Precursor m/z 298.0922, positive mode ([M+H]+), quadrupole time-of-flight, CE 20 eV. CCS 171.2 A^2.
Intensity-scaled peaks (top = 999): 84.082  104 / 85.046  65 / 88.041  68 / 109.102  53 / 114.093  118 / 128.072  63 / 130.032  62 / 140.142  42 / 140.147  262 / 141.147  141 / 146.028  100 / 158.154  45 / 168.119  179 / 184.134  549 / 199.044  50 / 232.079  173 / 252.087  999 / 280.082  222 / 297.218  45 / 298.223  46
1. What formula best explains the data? C11H17F2NO4S
2. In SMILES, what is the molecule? O=C(O)C1CCCN(S(=O)(=O)CC2CC(F)(F)C2)C1
